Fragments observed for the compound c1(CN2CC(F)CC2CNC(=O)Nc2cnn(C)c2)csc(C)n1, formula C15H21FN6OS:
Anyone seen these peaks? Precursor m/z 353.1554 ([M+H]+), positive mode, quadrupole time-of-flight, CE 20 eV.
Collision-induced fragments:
<pre>
112.022[26] = C5H6NS+
213.086[31] = C10H14FN2S+
230.113[65] = C10H17FN3S+
235.066[3]
256.092[100] = C11H15FN3OS+
353.156[57] = C15H22FN6OS+
</pre>
CCS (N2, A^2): 183.8
